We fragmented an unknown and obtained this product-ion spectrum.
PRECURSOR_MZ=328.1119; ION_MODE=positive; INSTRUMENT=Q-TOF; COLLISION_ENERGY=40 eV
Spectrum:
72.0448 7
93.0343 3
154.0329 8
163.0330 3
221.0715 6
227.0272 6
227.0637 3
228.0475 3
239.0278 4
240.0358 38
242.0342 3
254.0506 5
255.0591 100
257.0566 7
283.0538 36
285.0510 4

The [M+H]+ assignment implies a neutral mass of 328.1119 - 1.0073 = 327.1046 Da.
Within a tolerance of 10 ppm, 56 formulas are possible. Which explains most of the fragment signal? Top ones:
C17H17N3O2S +1.5 ppm, 94%
C14H15F2N3O4 +4.8 ppm, 89%
C12H17F4N3OS +5.4 ppm, 92%
C10H14FN9OS +6.2 ppm, 94%
Equal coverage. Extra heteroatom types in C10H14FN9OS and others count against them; C17H17N3O2S stands (+1.5 ppm, RDBE 11).
Interpretation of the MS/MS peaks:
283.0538 C15H11N2O2S+, loss of dimethylamine or ethylamine (C2H7N)
255.0591 C14H11N2OS+, loss of C3H7NO
254.0506 C14H10N2OS+, loss of C3H8NO
240.0358 C13H8N2OS+, loss of C4H10NO
239.0278 C13H7N2OS+, loss of C4H11NO
227.0272 C12H7N2OS+, loss of C5H11NO
163.0330 C8H7N2S+, loss of C9H11NO2
93.0343 C6H5O+, loss of C11H13N3OS
72.0448 C3H6NO+, loss of C14H12N2OS
The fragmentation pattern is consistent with CCc1cc2c(Oc3cccc(C(=O)N(C)C)c3)ncnc2s1, formula C17H17N3O2S.
